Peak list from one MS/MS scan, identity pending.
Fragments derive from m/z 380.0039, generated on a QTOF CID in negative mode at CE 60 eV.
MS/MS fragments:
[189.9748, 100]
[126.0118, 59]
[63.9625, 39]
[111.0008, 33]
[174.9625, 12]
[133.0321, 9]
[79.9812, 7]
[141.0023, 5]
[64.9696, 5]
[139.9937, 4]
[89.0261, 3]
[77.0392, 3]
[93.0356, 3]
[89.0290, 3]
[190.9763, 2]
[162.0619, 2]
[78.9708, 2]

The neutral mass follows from [M-H]- as 380.0039 + 1.0073 = 381.0112 Da.
168 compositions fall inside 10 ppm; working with C13H16ClNO6S2 (+1.1 ppm; RDBE 6).
Fragments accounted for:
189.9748 C6H5ClNO2S-, loss of C7H10O4S
174.9625 C6H4ClO2S-, loss of C7H11NO4S
133.0321 C5H9O2S-, loss of C8H6ClNO4S
111.0008 C6H4Cl-, loss of C7H11NO6S2
63.9625 O2S-, loss of C13H15ClNO4S
Substructures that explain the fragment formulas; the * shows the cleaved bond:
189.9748 *NS(=O)(=O)c1ccc(*)cc1Cl
174.9625 *c1ccc(S(*)(=O)=O)c(Cl)c1
133.0321 *C1CCCS(=O)(=O)C1
111.0008 *c1ccc(*)c(Cl)c1
Best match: 3-chloro-4-{[(1,1-dioxo-1lambda6-thian-3-yl)methyl]sulfamoyl}benzoic acid (C13H16ClNO6S2), SMILES O=C(O)c1ccc(S(=O)(=O)NCC2CCCS(=O)(=O)C2)c(Cl)c1
